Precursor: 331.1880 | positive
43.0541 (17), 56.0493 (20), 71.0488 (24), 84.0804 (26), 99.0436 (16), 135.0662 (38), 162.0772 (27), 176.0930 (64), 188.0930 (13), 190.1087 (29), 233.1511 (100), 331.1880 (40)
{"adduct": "[M+H]+", "neutral_mass": "330.1804", "formula": "C16H22N6O2", "fragments": "233.1511 C11H17N6+; 190.1087 C9H12N5+; 176.0930 C8H10N5+; 162.0772 C7H8N5+; 135.0662 C6H7N4+; 84.0804 C5H10N+; 71.0488 C4H7O+; 56.0493 C3H6N+", "smiles": "Cc1nnc2ccc(N3CCCN(C(=O)C4CCOC4)CC3)nn12", "instrument": "Orbitrap ID-X", "collision_energy": "NCE 60%"}
